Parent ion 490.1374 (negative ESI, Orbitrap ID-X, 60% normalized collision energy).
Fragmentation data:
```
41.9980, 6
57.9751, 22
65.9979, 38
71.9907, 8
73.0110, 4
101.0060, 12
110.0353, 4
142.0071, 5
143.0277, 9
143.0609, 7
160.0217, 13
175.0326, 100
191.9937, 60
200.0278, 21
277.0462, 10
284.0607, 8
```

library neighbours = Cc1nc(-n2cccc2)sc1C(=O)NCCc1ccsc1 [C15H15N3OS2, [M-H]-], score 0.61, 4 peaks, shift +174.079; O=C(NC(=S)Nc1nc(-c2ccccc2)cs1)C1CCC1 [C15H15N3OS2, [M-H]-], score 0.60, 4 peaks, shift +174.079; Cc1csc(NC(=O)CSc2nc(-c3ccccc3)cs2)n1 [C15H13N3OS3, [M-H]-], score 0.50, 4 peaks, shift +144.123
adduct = [M-H]-
formula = C25H25N5O2S2
fragments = 277.0462 C13H13N2OS2-, 110.0353 C4H4N3O-, 101.0060 C4H5OS-, 41.9980 CNO-
groups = amide, thioether, benzene ring, thiazole, pyrimidine
smiles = CCC(Sc1nc(=O)cc(N)n1CCc1ccccc1)C(=O)Nc1nc(-c2ccccc2)cs1
